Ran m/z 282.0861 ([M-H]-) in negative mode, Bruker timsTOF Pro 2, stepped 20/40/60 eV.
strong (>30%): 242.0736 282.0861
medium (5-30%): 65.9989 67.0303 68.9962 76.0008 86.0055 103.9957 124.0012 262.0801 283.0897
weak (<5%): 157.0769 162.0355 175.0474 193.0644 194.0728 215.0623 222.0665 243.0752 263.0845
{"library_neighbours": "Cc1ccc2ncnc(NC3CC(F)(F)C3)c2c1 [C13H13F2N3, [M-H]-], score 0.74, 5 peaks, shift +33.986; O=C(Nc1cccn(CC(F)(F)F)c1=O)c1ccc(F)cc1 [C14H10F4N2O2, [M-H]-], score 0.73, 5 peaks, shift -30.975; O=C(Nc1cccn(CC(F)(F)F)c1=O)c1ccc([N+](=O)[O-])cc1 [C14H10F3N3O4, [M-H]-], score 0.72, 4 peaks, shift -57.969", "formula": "C13H12F3N3O", "fragments": "262.0801 C13H10F2N3O-, 242.0736 C13H9FN3O-, 103.9957 C3F2NO-, 86.0055 C3HFNO-, 68.9962 CF3-", "name": "4-[(1H-pyrazol-1-yl)methyl]-N-(2,2,2-trifluoroethyl)benzamide", "smiles": "O=C(NCC(F)(F)F)c1ccc(Cn2cccn2)cc1"}
